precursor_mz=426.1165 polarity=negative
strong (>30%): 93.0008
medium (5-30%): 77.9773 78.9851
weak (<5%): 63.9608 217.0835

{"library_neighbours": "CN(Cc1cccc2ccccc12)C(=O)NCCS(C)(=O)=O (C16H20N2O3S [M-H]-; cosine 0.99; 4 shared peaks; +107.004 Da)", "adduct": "[M+HCOO]-", "formula": "C17H23N3O3S2", "fragments": "93.0008 C2H5O2S-, 78.9851 CH3O2S-, 77.9773 CH2O2S-, 63.9608 O2S-", "name": "4-(1,3-benzothiazol-2-yl)-N-(1-methanesulfonylpropan-2-yl)piperidine-1-carboxamide", "smiles": "C1CC(c2nc3ccccc3s2)CCN1C(=O)NC(C)CS(C)(=O)=O", "instrument": "Bruker timsTOF Pro 2", "collision_energy": "60 eV", "ccs": "205.0"}
